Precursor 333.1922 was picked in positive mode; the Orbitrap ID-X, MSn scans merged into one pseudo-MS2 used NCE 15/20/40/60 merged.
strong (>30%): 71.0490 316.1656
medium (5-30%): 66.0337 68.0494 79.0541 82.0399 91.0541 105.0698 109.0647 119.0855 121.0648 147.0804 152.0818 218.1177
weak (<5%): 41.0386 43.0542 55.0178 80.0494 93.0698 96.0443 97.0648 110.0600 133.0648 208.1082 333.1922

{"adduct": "[M+H]+", "candidate_formulas": "C17H24N4O3 (+0.2 ppm), C9H26ClFN8O2 (-0.6 ppm), C17H32O2S2 (+1.7 ppm), C13H28F3N2O2P (+2.6 ppm); 15 CHNOPSFCl formulas within 5 ppm", "formula": "C17H24N4O3", "fragments": "316.1656 C17H22N3O3+, 152.0818 C7H10N3O+, 119.0855 C9H11+, 91.0541 C7H7+, 71.0490 C4H7O+", "groups": "alcohol; primary amine; benzene ring", "smiles": "Cc1ccccc1OCC(O)Cn1cc(C(N)C2CCCO2)nn1"}
